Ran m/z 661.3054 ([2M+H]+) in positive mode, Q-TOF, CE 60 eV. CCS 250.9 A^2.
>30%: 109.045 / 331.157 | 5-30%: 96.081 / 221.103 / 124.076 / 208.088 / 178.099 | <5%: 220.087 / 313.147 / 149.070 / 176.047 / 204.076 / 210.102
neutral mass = 330.1492
formula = C17H19FN4O2
precursor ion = C34H39F2N8O4+
diagnostic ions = 109.045 = fluorobenzyl
groups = amide, secondary amine, benzene ring, pyrrolidine, aryl fluoride
name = rac-2-{5-[(1R,5R)-3-azabicyclo[3.2.0]heptan-1-yl]-1,2,4-oxadiazol-3-yl}-N-[(2-fluorophenyl)methyl]acetamide
smiles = O=C(Cc1noc(C23CCC2CNC3)n1)NCc1ccccc1F
